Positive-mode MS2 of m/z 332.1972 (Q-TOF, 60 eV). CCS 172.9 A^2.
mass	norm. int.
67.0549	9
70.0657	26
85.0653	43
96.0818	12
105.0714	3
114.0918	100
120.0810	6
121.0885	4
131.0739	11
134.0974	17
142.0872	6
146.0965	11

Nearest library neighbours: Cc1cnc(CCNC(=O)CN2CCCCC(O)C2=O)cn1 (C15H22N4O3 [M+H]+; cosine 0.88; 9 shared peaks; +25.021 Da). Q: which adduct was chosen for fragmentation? [M+H]+. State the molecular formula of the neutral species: C18H25N3O3. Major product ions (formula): 134.0974 C9H12N+, 114.0918 C6H12NO+, 96.0818 C6H10N+, 85.0653 C5H9O+, 70.0657 C4H8N+. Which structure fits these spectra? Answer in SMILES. c1ccc2c(c1)N(C)CCN(C(=O)CN1CCCCC(O)C1=O)C2.
